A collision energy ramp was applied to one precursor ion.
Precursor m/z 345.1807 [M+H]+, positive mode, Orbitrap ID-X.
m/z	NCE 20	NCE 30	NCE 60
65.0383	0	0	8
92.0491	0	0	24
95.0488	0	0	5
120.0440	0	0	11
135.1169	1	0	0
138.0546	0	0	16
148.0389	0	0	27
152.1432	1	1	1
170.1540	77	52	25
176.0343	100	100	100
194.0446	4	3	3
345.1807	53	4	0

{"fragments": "176.0343 C9H6NO3+; 170.1540 C10H20NO+; 148.0389 C8H6NO2+; 120.0440 C7H6NO+; 92.0491 C6H6N+", "formula": "C19H24N2O4", "smiles": "O=C1COc2cccc(C(=O)N3CCCC(C4CCOCC4)C3)c2N1"}
